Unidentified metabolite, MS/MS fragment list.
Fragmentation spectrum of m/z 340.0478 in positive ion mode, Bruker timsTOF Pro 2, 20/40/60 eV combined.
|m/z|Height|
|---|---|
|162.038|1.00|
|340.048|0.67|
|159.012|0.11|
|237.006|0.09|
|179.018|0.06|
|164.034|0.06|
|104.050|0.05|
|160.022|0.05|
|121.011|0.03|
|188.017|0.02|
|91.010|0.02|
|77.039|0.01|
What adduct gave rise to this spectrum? [M+H]+
Neutral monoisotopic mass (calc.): 339.0402
Determine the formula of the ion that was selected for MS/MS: C13H9F3N5OS+
Main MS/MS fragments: 179.018 C4H2F3N4O+; 162.038 C9H8NS+; 160.022 C9H6NS+; 159.012 C4HF2N4O+
Which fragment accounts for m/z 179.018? C4H2F3N4O+
What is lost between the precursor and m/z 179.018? C9H7NS
Formula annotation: C13H8F3N5OS
Ring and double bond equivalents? 11
Identify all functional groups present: amide; benzene ring; thiazole; trifluoromethyl
Annotated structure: c1ccccc1-c1ncc(C(=O)Nc2nnc(C(F)(F)F)[nH]2)s1
